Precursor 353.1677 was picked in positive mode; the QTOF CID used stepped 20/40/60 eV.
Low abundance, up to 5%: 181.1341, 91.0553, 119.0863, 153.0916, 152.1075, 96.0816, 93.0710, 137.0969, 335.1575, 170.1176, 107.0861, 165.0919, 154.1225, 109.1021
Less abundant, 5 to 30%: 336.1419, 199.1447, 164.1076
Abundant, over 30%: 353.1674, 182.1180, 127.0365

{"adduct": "[M+H]+", "formula": "C18H22F2N2O3", "smiles": "NC(=O)C1CCOC1C1CCN(C(=O)Cc2cccc(F)c2F)CC1", "name": "(2R,3S)-2-{1-[2-(2,3-difluorophenyl)acetyl]piperidin-4-yl}oxolane-3-carboxamide"}
